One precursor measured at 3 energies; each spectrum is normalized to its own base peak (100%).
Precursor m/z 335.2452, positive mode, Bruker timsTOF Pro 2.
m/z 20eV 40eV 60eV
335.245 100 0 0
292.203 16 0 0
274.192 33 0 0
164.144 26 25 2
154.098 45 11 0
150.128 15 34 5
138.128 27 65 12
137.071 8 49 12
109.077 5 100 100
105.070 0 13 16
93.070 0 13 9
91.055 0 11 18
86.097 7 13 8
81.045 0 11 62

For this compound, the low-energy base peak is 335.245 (C18H31N4O2+) and the high-energy base peak is 109.077 (C6H9N2+).
{"adduct": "[M+H]+", "formula": "C18H30N4O2", "smiles": "CCn1ccc(CC(=O)NC2CC3(CC2O)CN(C)C3C(C)C)n1"}
